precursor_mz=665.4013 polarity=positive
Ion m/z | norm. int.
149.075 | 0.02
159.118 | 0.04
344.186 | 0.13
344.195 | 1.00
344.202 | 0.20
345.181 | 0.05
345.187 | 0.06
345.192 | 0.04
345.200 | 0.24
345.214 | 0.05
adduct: [2M+Na]+
formula: C17H27N3O3
fragments: 344.195 C17H27N3NaO3+
smiles: CCOC1CC(NC(=O)CCc2nc(C)no2)C12CCCCC2
instrument: Bruker timsTOF Pro 2
collision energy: 60 eV
ccs: 258.4
